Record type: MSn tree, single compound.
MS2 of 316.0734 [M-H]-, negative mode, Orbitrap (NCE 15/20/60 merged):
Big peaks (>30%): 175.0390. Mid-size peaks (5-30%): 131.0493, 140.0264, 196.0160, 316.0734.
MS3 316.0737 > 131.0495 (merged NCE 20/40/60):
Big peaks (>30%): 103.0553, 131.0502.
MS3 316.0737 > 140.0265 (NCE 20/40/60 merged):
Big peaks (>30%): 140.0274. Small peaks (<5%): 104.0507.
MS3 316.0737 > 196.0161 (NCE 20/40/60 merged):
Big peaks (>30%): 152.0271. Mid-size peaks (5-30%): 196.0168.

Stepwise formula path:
C17H15ClNO3- -(C8H8ClNO2)-> C9H7O-
C17H15ClNO3- -(C10H8O3)-> C7H7ClN-
C17H15ClNO3- -(C8H8O)-> C9H7ClNO2-
{"formula": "C17H16ClNO3", "smiles": "Cc1c(Cl)cccc1NC(CC(=O)c1ccccc1)C(=O)O", "name": "2-(3-chloro-2-methylanilino)-4-oxo-4-phenylbutanoic acid"}
